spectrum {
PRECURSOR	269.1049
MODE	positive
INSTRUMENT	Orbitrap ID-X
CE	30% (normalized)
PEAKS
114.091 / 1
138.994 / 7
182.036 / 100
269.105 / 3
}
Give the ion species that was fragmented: [M+H]+. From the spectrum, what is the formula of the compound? C13H17ClN2O2. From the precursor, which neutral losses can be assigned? C4H9NO (morpholine) to 182.036. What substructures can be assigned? amide, tertiary amine, benzene ring, morpholine, aryl chloride. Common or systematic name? moclobemide. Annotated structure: O=C(NCCN1CCOCC1)c1ccc(Cl)cc1.
